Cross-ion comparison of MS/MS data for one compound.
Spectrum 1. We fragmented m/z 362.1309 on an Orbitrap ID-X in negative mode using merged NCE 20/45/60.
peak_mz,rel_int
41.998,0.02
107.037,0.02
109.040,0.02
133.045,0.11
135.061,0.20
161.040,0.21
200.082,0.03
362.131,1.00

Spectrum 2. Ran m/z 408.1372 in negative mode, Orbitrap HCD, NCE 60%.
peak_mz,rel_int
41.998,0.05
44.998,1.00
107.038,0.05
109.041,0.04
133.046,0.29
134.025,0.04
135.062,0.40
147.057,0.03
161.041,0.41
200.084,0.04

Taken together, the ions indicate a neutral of 363.1382 from 362.1309 as [M-H]-; 363.1390 from 408.1372 as [M+HCOO]-.
FORMULA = C21H18FN3O2
FRAGMENTS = from the [M-H]- precursor, 200.082 C11H10N3O-, 135.061 C9H8F-, 133.045 C9H6F-
SMILES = Cc1ccnc(Oc2ccc(NC(=O)C3CC3c3ccc(F)cc3)cc2)n1
